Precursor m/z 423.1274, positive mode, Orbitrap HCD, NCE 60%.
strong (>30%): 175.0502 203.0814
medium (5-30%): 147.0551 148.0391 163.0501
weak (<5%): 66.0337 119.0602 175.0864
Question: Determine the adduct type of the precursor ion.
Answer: [M+H]+
Question: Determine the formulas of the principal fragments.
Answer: 203.0814 C11H11N2O2+; 175.0864 C10H11N2O+; 175.0502 C9H7N2O2+; 163.0501 C8H7N2O2+; 148.0391 C8H6NO2+; 147.0551 C8H7N2O+; 119.0602 C7H7N2+
Question: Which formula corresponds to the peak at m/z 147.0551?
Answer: C8H7N2O+
Question: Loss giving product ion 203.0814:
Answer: C8H7F3N2O2
Question: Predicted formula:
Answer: C19H17F3N4O4
Question: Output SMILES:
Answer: O=C(NCCCn1nc(-c2ccco2)ccc1=O)Nc1ccc(OC(F)(F)F)cc1
